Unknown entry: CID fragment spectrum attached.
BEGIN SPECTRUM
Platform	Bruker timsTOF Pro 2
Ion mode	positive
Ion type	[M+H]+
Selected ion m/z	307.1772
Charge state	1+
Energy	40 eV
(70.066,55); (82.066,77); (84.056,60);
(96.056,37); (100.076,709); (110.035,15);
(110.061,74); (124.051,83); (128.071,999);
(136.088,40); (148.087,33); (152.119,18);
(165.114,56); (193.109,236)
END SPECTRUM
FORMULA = C15H22N4O3
SMILES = O=C(CN1CCCC1C(=O)O)Nc1ccnn1C1CCCC1
NAME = 1-{[(1-cyclopentyl-1H-pyrazol-5-yl)carbamoyl]methyl}pyrrolidine-2-carboxylic acid
